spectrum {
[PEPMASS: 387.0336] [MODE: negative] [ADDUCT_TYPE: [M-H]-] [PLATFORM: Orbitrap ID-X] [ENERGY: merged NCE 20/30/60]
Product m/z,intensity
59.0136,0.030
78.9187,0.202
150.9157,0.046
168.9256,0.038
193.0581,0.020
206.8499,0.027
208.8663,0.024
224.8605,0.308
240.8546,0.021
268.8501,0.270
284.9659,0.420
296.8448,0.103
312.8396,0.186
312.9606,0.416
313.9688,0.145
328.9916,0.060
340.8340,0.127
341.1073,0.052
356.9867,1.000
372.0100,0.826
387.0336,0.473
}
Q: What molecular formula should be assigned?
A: C18H17BrN2O3
Q: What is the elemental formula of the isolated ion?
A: C18H16BrN2O3-
Q: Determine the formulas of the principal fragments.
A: 372.0100 C17H13BrN2O3-; 356.9867 C16H10BrN2O3-; 328.9916 C15H10BrN2O2-; 78.9187 Br-
Q: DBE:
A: 11
Q: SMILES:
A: COc1cc(Nc2ccnc3ccc(Br)cc23)cc(OC)c1OC
Q: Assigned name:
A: SGC-GAK-1
